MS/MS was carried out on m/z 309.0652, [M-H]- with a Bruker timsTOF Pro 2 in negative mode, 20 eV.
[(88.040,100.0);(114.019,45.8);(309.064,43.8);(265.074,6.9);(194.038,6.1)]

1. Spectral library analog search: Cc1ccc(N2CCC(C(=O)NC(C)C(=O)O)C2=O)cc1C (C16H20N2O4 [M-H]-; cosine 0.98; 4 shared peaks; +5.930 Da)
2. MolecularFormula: C14H15ClN2O4
3. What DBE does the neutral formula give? 8
4. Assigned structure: CC(NC(=O)C1CCN(c2cccc(Cl)c2)C1=O)C(=O)O
5. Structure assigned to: (2S)-2-{[1-(3-chlorophenyl)-2-oxopyrrolidin-3-yl]formamido}propanoic acid
